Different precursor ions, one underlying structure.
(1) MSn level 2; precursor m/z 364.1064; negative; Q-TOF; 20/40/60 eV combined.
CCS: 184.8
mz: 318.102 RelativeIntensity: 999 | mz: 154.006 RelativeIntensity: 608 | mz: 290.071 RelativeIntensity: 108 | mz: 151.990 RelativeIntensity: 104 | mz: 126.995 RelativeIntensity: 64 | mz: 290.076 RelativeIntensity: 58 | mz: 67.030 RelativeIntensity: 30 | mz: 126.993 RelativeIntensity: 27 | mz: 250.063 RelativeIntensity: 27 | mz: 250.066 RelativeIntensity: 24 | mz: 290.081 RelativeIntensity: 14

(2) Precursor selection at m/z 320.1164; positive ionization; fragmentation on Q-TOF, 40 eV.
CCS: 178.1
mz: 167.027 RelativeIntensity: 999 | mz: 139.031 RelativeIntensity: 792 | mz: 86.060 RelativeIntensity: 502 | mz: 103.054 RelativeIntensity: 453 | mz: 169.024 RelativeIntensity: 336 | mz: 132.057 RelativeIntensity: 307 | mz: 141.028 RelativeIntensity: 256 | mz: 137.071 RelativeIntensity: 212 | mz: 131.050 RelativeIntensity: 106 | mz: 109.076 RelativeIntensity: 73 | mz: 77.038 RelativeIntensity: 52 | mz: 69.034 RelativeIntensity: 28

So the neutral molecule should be 319.1082 from 364.1064 as [M+HCOO]-, 319.1091 from 320.1164 as [M+H]+.
FORMULA	C16H18ClN3O2
FRAGMENTS	from the [M+HCOO]- precursor, 318.102 C16H17ClN3O2-; 290.071 C14H13ClN3O2-; 154.006 C7H5ClNO-; 151.990 C7H3ClNO-; 126.995 C6H4ClO-
SMILES	O=C(CCCn1cccn1)NC1CCOc2c(Cl)cccc21
